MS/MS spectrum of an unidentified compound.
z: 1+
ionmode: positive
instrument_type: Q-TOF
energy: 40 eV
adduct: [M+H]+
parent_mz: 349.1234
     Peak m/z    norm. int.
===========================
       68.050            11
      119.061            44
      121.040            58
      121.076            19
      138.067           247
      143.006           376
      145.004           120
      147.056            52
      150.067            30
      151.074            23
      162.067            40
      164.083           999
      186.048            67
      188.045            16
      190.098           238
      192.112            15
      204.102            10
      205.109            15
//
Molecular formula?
C17H18ClFN4O
Give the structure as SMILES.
c1ccc(Cl)c(CN2CCN(c3cc(C(N)=O)ccn3)CC2)c1F
